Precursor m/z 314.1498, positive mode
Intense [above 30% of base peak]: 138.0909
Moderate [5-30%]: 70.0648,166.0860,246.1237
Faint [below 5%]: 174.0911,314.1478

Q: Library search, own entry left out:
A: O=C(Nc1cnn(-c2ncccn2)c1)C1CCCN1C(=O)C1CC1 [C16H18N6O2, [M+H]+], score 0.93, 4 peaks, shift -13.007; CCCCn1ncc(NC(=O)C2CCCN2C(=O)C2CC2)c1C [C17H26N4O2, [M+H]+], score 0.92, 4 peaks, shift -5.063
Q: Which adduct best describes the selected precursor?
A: [M+H]+
Q: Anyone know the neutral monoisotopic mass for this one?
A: 313.1426
Q: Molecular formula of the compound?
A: C17H19N3O3
Q: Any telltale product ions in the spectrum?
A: 70.0648 = pyrrolinium (proline/pyrrolidine immonium)
Q: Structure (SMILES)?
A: COc1ccc(-c2noc(C3CCCN3C(=O)C3CC3)n2)cc1
Q: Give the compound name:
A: 5-(1-CYCLOPROPANECARBONYLPYRROLIDIN-2-YL)-3-(4-METHOXYPHENYL)-1,2,4-OXADIAZOLE
Q: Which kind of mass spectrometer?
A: Orbitrap ID-X
Q: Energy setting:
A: 15% (normalized)
